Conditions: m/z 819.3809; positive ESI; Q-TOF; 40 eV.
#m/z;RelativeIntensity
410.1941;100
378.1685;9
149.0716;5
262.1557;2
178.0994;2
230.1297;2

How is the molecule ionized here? [2M+H]+. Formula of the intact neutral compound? C20H23N7O3. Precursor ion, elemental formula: C40H47N14O6+. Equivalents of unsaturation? 13. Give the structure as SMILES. c12c(n[nH]c1C(=O)N1CCC(OC)(c3nc(-c4cnccn4)no3)CC1)CCCC2.
